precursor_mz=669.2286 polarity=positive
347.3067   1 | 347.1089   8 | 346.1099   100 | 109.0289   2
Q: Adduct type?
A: [2M+Na]+
Q: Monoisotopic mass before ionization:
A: 323.1191
Q: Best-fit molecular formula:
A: C16H21NO4S
Q: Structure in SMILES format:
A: CC1=C(C)CN(S(=O)(=O)c2ccc(CCC(=O)O)cc2)CC1
Q: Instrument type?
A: Bruker timsTOF Pro 2
Q: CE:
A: 60 eV
Q: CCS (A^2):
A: 250.3
